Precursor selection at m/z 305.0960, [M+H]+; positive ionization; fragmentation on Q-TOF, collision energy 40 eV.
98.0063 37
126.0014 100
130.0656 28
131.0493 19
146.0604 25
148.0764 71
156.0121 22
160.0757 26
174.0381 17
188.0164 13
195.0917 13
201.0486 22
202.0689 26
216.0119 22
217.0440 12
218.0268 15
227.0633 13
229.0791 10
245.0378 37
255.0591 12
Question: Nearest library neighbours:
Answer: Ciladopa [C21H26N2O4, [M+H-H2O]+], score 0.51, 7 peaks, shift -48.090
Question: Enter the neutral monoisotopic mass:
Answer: 304.0882
Question: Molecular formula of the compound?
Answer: C15H16N2O3S
Question: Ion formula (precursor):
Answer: C15H17N2O3S+
Question: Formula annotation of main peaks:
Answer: 245.0378 C12H9N2O2S+, 160.0757 C10H10NO+, 156.0121 C6H6NO2S+, 148.0764 C9H10NO+, 146.0604 C9H8NO+, 130.0656 C9H8N+, 126.0014 C5H4NOS+, 98.0063 C4H4NS+
Question: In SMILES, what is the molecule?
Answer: C1Cc2cccc(O)c2N(C(=O)c2scnc2COC)C1
Question: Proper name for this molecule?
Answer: 1-[4-(methoxymethyl)-1,3-thiazole-5-carbonyl]-1,2,3,4-tetrahydroquinolin-8-ol
